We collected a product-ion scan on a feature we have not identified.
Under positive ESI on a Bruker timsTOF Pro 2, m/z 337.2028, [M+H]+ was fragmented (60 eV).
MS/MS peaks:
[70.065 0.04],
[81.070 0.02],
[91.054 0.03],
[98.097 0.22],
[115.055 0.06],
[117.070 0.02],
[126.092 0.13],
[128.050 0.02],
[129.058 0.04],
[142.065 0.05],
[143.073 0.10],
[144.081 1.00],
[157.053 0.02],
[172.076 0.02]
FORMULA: C20H24N4O
SMILES: Cc1ccc2c(CC(=O)N3CCCCC3Cn3cccn3)c[nH]c2c1
